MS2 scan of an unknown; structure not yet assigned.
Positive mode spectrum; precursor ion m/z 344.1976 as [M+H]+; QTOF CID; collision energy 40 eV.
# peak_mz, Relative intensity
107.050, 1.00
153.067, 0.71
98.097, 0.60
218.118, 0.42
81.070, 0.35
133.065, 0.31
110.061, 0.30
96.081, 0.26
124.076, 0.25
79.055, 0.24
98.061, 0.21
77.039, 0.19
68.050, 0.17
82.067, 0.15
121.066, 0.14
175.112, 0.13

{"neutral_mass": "343.1896", "precursor_ion": "C19H26N3O3+", "fragments": "218.118 C13H16NO2+, 153.067 C7H9N2O2+, 133.065 C9H9O+, 110.061 C6H8NO+, 107.050 C7H7O+, 98.097 C6H12N+, 96.081 C6H10N+, 81.070 C6H9+", "diagnostic_ions": "77.039 = phenyl", "formula": "C19H25N3O3", "rdbe": "9", "groups": "urea; benzene ring; piperidine", "smiles": "Cc1noc(C)c1CNC(=O)N1CCC(COc2ccccc2)CC1"}
